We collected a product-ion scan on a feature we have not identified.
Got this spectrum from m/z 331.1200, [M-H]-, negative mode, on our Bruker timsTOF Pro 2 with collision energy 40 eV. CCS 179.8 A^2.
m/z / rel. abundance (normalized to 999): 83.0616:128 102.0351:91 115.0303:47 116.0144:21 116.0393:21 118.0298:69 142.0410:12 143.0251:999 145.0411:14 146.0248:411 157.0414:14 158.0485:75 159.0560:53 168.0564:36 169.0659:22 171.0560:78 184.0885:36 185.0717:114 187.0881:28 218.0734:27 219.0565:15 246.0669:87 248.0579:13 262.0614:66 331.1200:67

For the [M-H]- case the neutral comes to 331.1200 + 1.0073 = 332.1273 Da.
Within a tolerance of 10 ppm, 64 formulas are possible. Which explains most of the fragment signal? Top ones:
C19H16N4O2 -0.1 ppm, 99%
C10H18FN8O2P -0.5 ppm, 95%
C9H14F2N10O2 +1.1 ppm, 99%
C14H17ClN8 +2.4 ppm, 100%
C16H17FN4O3 -3.6 ppm, 93%
Peak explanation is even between C19H16N4O2 and C14H17ClN8. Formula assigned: C19H16N4O2 (-0.1 ppm, RDBE 14).
Breaking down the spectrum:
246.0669 C15H8N3O-, loss of C4H7NO
185.0717 C11H9N2O-, loss of C8H6N2O
171.0560 C10H7N2O-, loss of C9H8N2O
143.0251 C8H3N2O-, loss of C11H12N2O
118.0298 C7H4NO-, loss of C12H11N3O
102.0351 C7H4N-, loss of C12H11N3O2
83.0616 C4H7N2-, loss of C15H8N2O2
Substructures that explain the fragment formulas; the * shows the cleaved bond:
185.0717 *c1ccccc1-c1nc(C(C)C)no1
143.0251 *C(=O)Nc1ccc(C#N)cc1
102.0351 *c1ccc(C#N)cc1
On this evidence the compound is N-(4-cyanophenyl)-2-[3-(propan-2-yl)-1,2,4-oxadiazol-5-yl]benzamide (C19H16N4O2), SMILES CC(C)c1noc(-c2ccccc2C(=O)Nc2ccc(C#N)cc2)n1.
